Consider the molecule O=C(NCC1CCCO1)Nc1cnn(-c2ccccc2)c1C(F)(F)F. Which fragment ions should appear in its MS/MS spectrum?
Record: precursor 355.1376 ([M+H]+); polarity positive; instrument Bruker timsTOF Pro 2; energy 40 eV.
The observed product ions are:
> 67.0544 ... 23 [C5H7+]
> 83.0490 ... 8 [C5H7O+]
> 84.0809 ... 23 [C5H10N+]
> 85.0647 ... 100 [C5H9O+]
> 100.0763 ... 5 [C5H10NO+]
> 102.0917 ... 59 [C5H12NO+]
> 161.0516 ... 8
> 181.0576 ... 8
> 184.0381 ... 6
> 188.0622 ... 24 [C10H7FN3+]
> 208.0685 ... 65 [C10H8F2N3+]
> 211.0482 ... 7 [C10H6F3N2+]
> 211.0616 ... 10 [C11H7N4O+]
> 212.0465 ... 12
> 214.0420 ... 18
> 228.0750 ... 13 [C10H9F3N3+]
> 231.0682 ... 13 [C8H9F2N4O2+]
> 234.0478 ... 38 [C11H6F2N3O+]
> 251.0738 ... 6 [C11H9F2N4O+]
> 254.0541 ... 13 [C11H7F3N3O+]
CCS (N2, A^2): 178.8
